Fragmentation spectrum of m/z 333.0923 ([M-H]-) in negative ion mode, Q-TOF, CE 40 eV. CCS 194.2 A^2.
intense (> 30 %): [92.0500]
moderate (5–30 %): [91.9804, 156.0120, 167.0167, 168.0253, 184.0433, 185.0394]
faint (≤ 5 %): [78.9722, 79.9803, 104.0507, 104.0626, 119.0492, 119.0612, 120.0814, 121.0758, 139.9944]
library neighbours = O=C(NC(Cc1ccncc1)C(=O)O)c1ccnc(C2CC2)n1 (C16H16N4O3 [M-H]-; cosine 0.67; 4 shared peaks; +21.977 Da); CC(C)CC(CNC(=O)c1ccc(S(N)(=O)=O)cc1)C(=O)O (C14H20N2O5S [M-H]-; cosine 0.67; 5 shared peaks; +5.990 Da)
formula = C16H18N2O4S
fragments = 168.0253 C8H8O2S-; 167.0167 C8H7O2S-; 92.0500 C6H6N-
groups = carboxylic acid; sulfonamide; benzene ring; pyridine
smiles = S(=O)(=O)(NCCc1ccccn1)c1ccc(CC)c(C(=O)O)c1
